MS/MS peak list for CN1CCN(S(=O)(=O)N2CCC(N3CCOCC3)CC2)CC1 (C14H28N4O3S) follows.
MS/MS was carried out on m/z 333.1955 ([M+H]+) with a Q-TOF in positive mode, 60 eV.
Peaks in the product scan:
- dominant, 30-100%: 99.0920 [C5H11N2+],97.0762 [C5H9N2+],163.0544
- intermediate, 5-30%: 70.0654 [C4H8N+],72.0808 [C4H10N+],98.0842 [C5H10N2+],84.0686 [C4H8N2+],82.0650 [C5H8N+],140.1079 [C8H14NO+],86.0604 [C4H8NO+]
- minor, 0-5%: 83.0606 [C4H7N2+],84.0442 [C4H6NO+]
